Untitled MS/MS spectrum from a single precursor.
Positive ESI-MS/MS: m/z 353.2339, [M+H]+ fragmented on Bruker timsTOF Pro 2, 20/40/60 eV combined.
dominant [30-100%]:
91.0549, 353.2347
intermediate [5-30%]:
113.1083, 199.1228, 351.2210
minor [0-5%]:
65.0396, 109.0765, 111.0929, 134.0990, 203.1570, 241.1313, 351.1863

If [M+H]+ is correct, the neutral compound is 353.2339 - 1.0073 = 352.2266 Da.
Entry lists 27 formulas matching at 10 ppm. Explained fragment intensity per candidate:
C21H28N4O +0.9 ppm, 96%
C18H29FN4O2 -2.4 ppm, 85%
C19H33N2O2P -3.8 ppm, 85%
C14H25FN10 +5.3 ppm, 97%
Tied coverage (C21H28N4O / C14H25FN10). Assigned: C21H28N4O | +0.9 ppm | RDBE 10
Product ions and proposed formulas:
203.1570 C13H19N2+, loss of C8H10N2O
199.1228 C13H15N2+, loss of C8H14N2O
113.1083 C6H13N2+, loss of C15H16N2O
111.0929 C6H11N2+, loss of C15H18N2O
109.0765 C6H9N2+, loss of C15H20N2O
91.0549 C7H7+, loss of C14H22N4O; benzyl/tropylium
The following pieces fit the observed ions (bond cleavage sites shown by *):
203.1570 *N1CC2CN(Cc3ccccc3)CC2C1
199.1228 *N1CC2CN(Cc3ccccc3)CC2C1
113.1083 *N1CC2CN(*)CC2C1
111.0929 *Cc1c(C)n[nH]c1C
Conclusion: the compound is Cc1n[nH]c(C)c1CCC(=O)N1CC2CN(Cc3ccccc3)CC2C1, formula C21H28N4O.
